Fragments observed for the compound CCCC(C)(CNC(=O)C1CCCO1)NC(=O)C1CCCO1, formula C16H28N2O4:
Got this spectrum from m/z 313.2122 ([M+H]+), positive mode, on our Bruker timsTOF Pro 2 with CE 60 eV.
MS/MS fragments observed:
71.050 | 100,
83.086 | 19,
98.060 | 3,
100.112 | 88,
197.164 | 4
